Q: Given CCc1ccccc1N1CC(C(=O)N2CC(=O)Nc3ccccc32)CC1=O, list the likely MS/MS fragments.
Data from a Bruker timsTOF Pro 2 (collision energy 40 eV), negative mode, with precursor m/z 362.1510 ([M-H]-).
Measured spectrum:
147.056		100.0 [C8H7N2O-]
117.046		83.7 [C7H5N2-]
145.041		83.2 [C8H5N2O-]
133.041		51.6 [C7H5N2O-]
215.084		33.2 [C12H11N2O2-]
362.152		28.7 [C21H20N3O3-]
214.088		26.0 [C13H12NO2-]
132.033		23.9 [C7H4N2O-]
